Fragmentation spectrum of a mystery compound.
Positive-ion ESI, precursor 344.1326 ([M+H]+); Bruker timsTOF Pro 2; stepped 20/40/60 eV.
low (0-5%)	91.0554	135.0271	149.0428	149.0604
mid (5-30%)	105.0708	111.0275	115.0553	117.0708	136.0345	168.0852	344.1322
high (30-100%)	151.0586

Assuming [M+H]+, subtracting the adduct gives 344.1326 - 1.0073 = 343.1253 Da for the neutral.
Accurate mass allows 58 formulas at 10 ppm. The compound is C19H21NO3S (+3.2 ppm, 10 rings plus double bonds).
The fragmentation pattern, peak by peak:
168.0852 C9H14NS+, loss of C10H8O3
151.0586 C9H11S+, loss of C10H11NO3
149.0604 C9H9O2+, loss of C10H13NOS
149.0428 C9H9S+, loss of C10H13NO3
136.0345 C8H8S+, loss of C11H14NO3
117.0708 C9H9+, loss of C10H13NO3S
115.0553 C9H7+, loss of C10H15NO3S
111.0275 C6H7S+, loss of C13H15NO3
105.0708 C8H9+, loss of C11H13NO3S
Fragment-to-structure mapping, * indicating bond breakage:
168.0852 *N1CCCC1c1ccc(C)s1
151.0586 *CCCC(*)c1ccc(C)s1
149.0604 *CCc1ccc(C(=O)O)cc1
149.0428 *CCCC(*)c1ccc(C)s1
Formula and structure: C19H21NO3S; Cc1ccc(C2CCCN2C(=O)CCc2ccc(C(=O)O)cc2)s1
